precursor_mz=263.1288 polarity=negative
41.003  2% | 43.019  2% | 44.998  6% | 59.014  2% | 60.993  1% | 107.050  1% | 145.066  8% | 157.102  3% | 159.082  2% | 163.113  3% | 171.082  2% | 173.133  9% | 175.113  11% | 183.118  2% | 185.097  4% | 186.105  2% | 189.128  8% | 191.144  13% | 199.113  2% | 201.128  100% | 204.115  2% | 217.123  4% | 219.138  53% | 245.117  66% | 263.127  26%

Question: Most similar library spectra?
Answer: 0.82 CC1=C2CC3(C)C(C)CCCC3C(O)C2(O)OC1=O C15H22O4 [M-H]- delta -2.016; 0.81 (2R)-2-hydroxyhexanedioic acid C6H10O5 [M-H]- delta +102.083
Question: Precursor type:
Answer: [M-H]-
Question: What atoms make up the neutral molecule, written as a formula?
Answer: C15H20O4
Question: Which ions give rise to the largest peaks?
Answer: 245.117 C15H17O3-; 219.138 C14H19O2-; 201.128 C14H17O-
Question: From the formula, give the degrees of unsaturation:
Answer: 6
Question: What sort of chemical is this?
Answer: Prenol lipids / Terpene lactones
Question: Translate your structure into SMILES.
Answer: CC1=C2CC(C)(C)CC2C(O)C2=C(C1)C(=O)OC2O
Question: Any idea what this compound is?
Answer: Blennin B
Question: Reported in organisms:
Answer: Lactarius blennius
Question: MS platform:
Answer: Orbitrap ID-X
Question: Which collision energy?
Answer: stepped or merged NCE 20/30/60
